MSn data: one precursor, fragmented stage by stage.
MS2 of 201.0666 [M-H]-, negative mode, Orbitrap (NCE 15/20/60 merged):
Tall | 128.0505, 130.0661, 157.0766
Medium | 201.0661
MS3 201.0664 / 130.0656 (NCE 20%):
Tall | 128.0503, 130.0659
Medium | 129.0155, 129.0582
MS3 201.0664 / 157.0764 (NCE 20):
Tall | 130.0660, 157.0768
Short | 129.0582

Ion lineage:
C11H9N2O2-, minus CO2 gives C10H9N2-
Proposed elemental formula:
C11H10N2O2
Top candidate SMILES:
O=C(O)Cc1cnn(-c2ccccc2)c1
